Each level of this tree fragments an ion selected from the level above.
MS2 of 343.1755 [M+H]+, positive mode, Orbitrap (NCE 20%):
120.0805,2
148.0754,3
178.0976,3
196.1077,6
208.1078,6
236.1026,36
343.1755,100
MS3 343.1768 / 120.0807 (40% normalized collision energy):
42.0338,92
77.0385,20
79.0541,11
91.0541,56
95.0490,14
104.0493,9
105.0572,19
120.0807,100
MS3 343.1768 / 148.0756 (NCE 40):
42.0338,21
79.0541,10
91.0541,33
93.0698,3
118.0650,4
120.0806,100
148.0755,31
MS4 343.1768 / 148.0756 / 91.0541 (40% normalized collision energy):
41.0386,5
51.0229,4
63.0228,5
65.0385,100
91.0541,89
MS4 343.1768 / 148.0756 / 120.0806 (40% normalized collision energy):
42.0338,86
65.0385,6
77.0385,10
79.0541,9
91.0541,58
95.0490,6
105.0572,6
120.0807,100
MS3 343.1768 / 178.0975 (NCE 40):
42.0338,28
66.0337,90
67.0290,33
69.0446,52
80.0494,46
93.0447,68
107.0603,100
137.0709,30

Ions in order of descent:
C18H23N4O3+, minus C10H13N3O3 gives C8H10N+
C18H23N4O3+, minus C9H13N3O2 gives C9H10NO+, minus C2H3NO gives C7H7+
C18H23N4O3+, minus C9H13N3O2 gives C9H10NO+, minus CO gives C8H10N+
C18H23N4O3+, minus C9H11NO2 gives C9H12N3O+
Q: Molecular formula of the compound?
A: C18H22N4O3
Q: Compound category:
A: Benzenoids > Benzene and substituted derivatives > Anilides
Q: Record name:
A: N-METHYL-2-[4-METHYL-2-(MORPHOLIN-4-YL)-6-OXO-1,6-DIHYDROPYRIMIDIN-1-YL]-N-PHENYLACETAMIDE
Q: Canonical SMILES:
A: Cc1cc(=O)n(CC(=O)N(C)c2ccccc2)c(N2CCOCC2)n1
